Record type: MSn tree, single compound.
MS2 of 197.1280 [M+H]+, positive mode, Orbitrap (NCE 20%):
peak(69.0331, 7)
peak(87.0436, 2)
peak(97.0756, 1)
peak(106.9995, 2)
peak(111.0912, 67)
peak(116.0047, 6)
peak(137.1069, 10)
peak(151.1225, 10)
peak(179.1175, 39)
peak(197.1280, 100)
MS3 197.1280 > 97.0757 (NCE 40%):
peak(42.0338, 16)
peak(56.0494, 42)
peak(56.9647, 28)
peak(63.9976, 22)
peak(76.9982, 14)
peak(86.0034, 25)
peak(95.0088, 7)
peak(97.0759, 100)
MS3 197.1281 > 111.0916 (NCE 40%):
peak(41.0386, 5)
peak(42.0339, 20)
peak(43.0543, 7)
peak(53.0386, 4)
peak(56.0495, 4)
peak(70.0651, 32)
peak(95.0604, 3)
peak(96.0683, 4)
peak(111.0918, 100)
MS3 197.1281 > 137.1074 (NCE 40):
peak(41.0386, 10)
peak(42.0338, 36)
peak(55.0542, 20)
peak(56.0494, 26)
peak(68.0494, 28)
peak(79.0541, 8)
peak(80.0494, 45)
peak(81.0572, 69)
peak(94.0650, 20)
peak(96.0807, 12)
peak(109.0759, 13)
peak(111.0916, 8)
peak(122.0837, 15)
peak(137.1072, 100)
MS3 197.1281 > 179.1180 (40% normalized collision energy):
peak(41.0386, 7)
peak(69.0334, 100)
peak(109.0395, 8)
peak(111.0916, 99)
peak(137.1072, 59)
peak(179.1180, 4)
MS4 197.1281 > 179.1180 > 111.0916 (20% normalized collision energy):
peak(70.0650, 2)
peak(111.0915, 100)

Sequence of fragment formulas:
C10H17N2O2+ -(C5H8O2)-> C5H9N2+
C10H17N2O2+ -(C4H6O2)-> C6H11N2+
C10H17N2O2+ -(C2H4O2)-> C8H13N2+
C10H17N2O2+ -(H2O)-> C10H15N2O+ -(C4H4O)-> C6H11N2+
formula	C10H16N2O2
smiles	Cc1nn(C(C)CC(=O)O)c(C)c1C
name	3-(3,4,5-Trimethyl-pyrazol-1-yl)-butyric acid
